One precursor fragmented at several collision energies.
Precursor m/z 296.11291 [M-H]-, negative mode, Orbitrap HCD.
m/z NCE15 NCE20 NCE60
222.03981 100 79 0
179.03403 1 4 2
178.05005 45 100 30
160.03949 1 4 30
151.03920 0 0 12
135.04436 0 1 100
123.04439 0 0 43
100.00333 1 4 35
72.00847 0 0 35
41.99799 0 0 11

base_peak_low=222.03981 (C10H8NO5-); base_peak_high=135.04436 (C8H7O2-)
{"fragments": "222.03981 C10H8NO5-, 178.05005 C9H8NO3-, 160.03949 C9H6NO2-, 151.03920 C8H7O3-, 135.04436 C8H7O2-, 123.04439 C7H7O2-, 100.00333 C3H2NO3-, 72.00847 C2H2NO2-", "formula": "C14H19NO6", "smiles": "CC(C)(C)OC(=O)NC(Cc1ccc(O)c(O)c1)C(=O)O"}
